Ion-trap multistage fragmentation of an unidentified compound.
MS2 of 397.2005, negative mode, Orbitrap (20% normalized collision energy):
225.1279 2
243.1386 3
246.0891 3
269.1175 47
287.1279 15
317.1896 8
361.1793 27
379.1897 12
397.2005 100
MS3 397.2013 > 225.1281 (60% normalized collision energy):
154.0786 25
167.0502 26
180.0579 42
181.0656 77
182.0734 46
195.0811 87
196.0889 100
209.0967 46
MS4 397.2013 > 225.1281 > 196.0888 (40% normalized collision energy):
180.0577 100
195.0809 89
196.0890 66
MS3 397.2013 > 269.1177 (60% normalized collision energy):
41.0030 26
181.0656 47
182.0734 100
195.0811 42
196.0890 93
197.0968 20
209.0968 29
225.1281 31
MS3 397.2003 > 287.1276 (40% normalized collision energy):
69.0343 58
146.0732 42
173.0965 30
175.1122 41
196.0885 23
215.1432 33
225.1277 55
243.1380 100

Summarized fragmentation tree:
C24H29O5- -(C8H12O4)-> C16H17O- -(C2H5)-> C14H12O-
C24H29O5- -(C7H12O2)-> C17H17O3-
C24H29O5- -(C7H10O)-> C17H19O4-
Note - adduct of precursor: [M-H]-. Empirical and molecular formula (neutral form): C24H30O5. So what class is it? Fatty alcohols. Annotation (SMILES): CC#CCC(C)C(O)C=CC1C(O)CC2Oc3c(CCCC(=O)O)cccc3C21. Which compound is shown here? beraprost.
